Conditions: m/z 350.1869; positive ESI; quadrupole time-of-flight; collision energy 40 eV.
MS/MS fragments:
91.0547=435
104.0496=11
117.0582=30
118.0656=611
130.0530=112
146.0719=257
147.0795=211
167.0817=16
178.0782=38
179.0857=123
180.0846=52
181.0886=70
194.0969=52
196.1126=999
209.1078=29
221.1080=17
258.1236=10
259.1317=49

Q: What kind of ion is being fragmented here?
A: [M+H]+
Q: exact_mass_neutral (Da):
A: 349.1790
Q: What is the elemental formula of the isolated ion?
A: C21H24N3O2+
Q: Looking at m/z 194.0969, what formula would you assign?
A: C14H12N+
Q: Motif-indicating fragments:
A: 91.0547 = benzyl/tropylium
Q: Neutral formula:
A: C21H23N3O2
Q: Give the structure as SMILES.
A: c1ccc(Cc2ccccc2NCc2noc(C3CCOCC3)n2)cc1
